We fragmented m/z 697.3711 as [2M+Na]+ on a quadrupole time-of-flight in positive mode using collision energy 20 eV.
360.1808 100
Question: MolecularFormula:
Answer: C19H23N5O
Question: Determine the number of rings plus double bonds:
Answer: 11
